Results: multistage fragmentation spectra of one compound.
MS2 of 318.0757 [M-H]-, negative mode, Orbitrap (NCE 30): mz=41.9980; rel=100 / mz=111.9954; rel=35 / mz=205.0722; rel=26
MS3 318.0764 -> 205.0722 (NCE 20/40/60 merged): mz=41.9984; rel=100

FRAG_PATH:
C14H13ClN5O2- -(C5H4ClN)-> C9H9N4O2-
{"formula": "C14H14ClN5O2", "smiles": "O=C(NCCCNC(=O)c1cccnc1Cl)c1cnccn1"}
